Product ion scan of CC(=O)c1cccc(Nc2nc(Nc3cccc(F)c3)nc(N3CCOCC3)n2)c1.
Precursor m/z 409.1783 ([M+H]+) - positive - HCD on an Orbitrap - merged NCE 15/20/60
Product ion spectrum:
strong (>30%): 280.0884 409.1779
medium (5-30%): 113.0708 137.0509 161.0709
weak (<5%): 69.0446 88.0755 119.0603 162.0462 186.0663 205.0885 212.0821 229.1084 238.0776 297.1150 365.1516
